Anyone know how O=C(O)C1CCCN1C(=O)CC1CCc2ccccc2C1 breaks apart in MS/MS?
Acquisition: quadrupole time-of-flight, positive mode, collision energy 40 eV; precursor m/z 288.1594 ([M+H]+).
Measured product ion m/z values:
dominant [30-100%]: [129.070 [C10H9+]]
intermediate [5-30%]: [70.066 [C4H8N+]	116.071 [C5H10NO2+]	128.062 [C10H8+]]
minor [0-5%]: [127.055 [C10H7+]]
Ion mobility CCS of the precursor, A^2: 164.9
